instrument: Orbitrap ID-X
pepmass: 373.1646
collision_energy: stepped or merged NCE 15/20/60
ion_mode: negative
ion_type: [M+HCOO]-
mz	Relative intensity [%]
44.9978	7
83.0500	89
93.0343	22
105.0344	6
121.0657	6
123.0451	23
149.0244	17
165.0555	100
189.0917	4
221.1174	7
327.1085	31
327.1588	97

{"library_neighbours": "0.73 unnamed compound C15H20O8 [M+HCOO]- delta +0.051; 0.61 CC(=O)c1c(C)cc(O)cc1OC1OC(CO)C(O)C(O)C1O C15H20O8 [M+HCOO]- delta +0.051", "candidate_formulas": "C15H25ClN4O2 (-0.6 ppm), C21H25FS (+0.9 ppm), C13H29FN2O2S2 (+2.9 ppm), C20H24O4 (-3.2 ppm); 20 CHNOPSFCl formulas within 5 ppm", "formula": "C20H24O4", "fragments": "327.1588 C20H23O4-, 221.1174 C13H17O3-, 189.0917 C12H13O2-, 121.0657 C8H9O-, 105.0344 C7H5O-, 93.0343 C6H5O-, 83.0500 C5H7O-", "neutral_losses": "CH2O2 (formic acid from the adduct) to 327.1588", "rdbe": "9", "class": "Phenylpropanoids and polyketides > Diarylheptanoids > Linear diarylheptanoids", "groups": "ketone, phenol, methoxy, benzene ring", "smiles": "COC(CCc1ccc(O)cc1)CC(=O)CCc1ccc(O)cc1"}
